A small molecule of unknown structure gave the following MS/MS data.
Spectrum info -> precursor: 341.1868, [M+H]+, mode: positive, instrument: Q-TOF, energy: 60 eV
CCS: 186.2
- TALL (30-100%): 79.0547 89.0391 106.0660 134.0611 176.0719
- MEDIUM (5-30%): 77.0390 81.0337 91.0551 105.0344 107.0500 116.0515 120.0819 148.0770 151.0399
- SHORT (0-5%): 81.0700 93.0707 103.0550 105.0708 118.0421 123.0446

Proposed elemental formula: C20H24N2O3. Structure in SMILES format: CC(=O)NCc1ccc(C(=O)N2CCC(C)CC2c2ccco2)cc1.
